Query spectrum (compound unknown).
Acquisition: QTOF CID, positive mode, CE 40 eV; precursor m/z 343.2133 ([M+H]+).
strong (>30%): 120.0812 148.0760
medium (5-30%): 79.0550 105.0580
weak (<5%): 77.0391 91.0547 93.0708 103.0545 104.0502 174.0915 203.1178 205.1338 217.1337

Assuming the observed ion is [M+H]+, M is 343.2133 - 1.0073 = 342.2060 Da.
Elemental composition C19H26N4O2 (+1.3 ppm, RDBE 9), picked from 34 formulas within 10 ppm.
Major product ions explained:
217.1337 C13H17N2O+, loss of C6H10N2O
174.0915 C11H12NO+, loss of C8H15N3O
148.0760 C9H10NO+, loss of C10H17N3O
120.0812 C8H10N+, loss of C11H17N3O2
105.0580 C7H7N+, loss of C12H20N3O2
79.0550 C6H7+, loss of C13H20N4O2
77.0391 C6H5+, loss of C13H22N4O2; phenyl
The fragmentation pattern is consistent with Cc1cc(CN2CCCN(C(=O)c3cccc(N(C)C)c3)CC2)no1, formula C19H26N4O2.
